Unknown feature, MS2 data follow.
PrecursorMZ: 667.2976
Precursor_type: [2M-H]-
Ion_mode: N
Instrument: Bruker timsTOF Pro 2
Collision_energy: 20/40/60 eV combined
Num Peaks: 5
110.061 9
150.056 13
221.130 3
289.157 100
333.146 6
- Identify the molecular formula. C17H22N2O5
- Structure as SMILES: O=C(C1CC1)N1CCN(C(=O)c2ccoc2CC(=O)O)C(C)(C)C1
